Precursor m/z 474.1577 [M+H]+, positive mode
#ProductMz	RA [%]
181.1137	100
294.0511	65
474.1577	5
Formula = C23H22F3N5OS
Precursor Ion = C23H23F3N5OS+
Fragments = 294.0511 C13H10F2N3OS+; 181.1137 C10H14FN2+
Rdbe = 14
Smiles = CCc1nc2sc(C(c3ccc(F)c(F)c3)N3CCN(c4ccc(F)cc4)CC3)c(O)n2n1
Instrument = Orbitrap ID-X
Collision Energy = NCE 20%
